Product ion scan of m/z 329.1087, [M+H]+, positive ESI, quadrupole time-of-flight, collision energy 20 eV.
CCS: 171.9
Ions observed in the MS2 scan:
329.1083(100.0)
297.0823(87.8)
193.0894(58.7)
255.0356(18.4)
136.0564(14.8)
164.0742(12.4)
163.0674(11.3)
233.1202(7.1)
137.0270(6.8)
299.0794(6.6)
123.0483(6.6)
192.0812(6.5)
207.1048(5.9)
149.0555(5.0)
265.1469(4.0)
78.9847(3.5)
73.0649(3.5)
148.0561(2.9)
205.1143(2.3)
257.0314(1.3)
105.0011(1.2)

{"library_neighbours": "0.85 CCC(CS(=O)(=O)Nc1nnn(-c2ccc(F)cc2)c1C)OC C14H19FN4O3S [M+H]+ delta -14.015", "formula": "C13H17FN4O3S", "fragments": "297.0823 C12H14FN4O2S+, 255.0356 C9H8FN4O2S+, 137.0270 C4H9O3S+", "groups": "methoxy; sulfonamide; benzene ring; aryl fluoride", "smiles": "COC(C)CS(=O)(=O)Nc1nnn(-c2ccc(F)cc2)c1C"}
